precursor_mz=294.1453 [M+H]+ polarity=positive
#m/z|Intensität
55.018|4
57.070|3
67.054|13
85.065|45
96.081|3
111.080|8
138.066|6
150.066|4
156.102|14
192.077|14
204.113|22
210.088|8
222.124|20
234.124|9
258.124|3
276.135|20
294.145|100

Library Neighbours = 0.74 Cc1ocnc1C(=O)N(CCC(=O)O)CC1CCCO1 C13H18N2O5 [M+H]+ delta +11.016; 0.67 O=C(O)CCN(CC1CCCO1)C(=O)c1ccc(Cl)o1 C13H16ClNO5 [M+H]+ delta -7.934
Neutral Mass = 293.1376
Formula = C14H19N3O4
Rdbe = 7
Smiles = Cc1cc(C(=O)N(CCC(=O)O)CC2CCCO2)ncn1
Instrument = Orbitrap ID-X
Collision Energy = 20% (normalized)
